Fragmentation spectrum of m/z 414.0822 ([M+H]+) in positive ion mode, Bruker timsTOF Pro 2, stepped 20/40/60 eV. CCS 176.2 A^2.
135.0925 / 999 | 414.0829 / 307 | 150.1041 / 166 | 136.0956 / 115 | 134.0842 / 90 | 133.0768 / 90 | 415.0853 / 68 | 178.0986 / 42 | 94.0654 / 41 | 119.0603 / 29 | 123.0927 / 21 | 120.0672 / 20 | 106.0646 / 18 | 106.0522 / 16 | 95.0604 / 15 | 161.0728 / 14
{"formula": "C20H20BrN3O2", "smiles": "Cn1ncc2c1CCCC2NC(=O)COc1ccc2ccccc2c1Br"}
